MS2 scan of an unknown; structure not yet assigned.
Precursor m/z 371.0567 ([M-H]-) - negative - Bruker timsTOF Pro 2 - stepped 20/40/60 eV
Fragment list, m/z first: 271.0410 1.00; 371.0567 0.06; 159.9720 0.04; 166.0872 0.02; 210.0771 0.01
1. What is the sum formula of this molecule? C16H18Cl2N2O4
2. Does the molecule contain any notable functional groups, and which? carboxylic acid; amide; benzene ring; piperidine; aryl chloride
3. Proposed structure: O=C(O)CCC(=O)N1CCCCC1C(=O)Nc1cc(Cl)ccc1Cl
